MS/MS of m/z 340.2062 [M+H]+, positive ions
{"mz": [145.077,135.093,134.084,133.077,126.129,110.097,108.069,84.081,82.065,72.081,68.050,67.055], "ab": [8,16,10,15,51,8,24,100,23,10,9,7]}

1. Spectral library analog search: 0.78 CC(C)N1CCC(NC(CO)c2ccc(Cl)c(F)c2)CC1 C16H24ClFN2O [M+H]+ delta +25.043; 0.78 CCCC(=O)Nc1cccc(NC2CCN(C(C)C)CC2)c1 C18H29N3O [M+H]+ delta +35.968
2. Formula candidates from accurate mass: C17H29N3O2S (+2.6 ppm), C14H27F2N3O4 (+5.8 ppm), C19H30ClNO2 (+7.1 ppm); 28 CHNOPSFCl formulas within 10 ppm
3. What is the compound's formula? C17H29N3O2S
4. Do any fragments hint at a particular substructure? 84.081 = tetrahydropyridinium (piperidine type)
5. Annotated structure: c1(NC2CCN(C(C)C)CC2)cccc(NS(=O)(=O)CCC)c1
6. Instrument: Bruker timsTOF Pro 2
7. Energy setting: 60 eV
8. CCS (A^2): 178.2
